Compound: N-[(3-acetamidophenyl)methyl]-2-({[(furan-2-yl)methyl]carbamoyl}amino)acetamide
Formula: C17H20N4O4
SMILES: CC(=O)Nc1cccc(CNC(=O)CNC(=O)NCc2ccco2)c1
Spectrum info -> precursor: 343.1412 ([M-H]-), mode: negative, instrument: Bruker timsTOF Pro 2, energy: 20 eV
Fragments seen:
STRONG (> 30 %): 220.1093 246.0888
MEDIUM (5–30 %): 178.0988 204.0790 343.1405
CCS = 176.7
